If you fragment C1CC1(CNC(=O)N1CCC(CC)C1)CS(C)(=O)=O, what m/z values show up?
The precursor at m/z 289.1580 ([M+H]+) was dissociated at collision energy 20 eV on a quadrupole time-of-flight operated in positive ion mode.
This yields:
{"ms2": [[289.1588,1.00],[209.1658,0.08],[147.0479,0.09],[143.1185,0.09],[126.0917,0.79],[100.1124,0.33],[98.0970,0.03],[83.0856,0.05]]}
